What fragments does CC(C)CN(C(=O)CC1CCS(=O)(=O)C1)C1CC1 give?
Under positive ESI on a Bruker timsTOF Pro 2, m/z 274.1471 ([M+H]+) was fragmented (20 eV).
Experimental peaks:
Major (>30%)	114.1287 [C7H16N+] 161.0278 [C6H9O3S+] 274.1478 [C13H24NO3S+]
Moderate (5-30%)	133.0327 [C5H9O2S+] 180.1395 [C11H18NO+]
Minor (<5%)	153.1154 [C9H15NO+] 208.1706 [C13H22NO+]
Ion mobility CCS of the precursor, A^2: 160.7
